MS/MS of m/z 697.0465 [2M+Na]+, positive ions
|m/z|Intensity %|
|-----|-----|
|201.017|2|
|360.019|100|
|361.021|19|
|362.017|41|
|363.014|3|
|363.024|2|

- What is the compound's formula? C14H12ClN3O3S
- MS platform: Bruker timsTOF Pro 2
- Energy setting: stepped 20/40/60 eV
- CCS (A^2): 251.7
